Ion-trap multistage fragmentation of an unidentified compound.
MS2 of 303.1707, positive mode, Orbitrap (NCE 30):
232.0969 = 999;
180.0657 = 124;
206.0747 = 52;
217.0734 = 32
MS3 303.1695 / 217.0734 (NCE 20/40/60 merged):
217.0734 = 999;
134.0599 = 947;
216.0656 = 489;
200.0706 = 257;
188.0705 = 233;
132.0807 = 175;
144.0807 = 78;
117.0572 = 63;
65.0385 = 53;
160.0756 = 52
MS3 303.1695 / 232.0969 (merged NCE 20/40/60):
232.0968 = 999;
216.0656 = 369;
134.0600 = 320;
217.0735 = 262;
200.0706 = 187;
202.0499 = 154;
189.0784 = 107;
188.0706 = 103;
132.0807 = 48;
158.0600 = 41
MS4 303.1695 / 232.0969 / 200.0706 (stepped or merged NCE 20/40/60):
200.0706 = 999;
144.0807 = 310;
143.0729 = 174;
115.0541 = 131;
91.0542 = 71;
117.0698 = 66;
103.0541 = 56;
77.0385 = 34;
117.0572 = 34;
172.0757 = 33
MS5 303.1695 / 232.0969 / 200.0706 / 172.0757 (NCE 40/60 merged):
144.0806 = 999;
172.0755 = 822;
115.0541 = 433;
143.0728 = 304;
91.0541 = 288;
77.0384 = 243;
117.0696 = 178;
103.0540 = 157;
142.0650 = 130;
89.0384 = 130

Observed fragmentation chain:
C17H23N2O3+, minus C5H12N gives C12H11NO3+
C17H23N2O3+, minus C4H9N gives C13H14NO3+, minus CH4O gives C12H10NO2+, minus CO gives C11H10NO+
{"adduct": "[M+H]+", "formula": "C17H22N2O3", "smiles": "COc1ccc(OC)c2c(=O)c(CN3CCCC3)c(C)[nH]c12"}
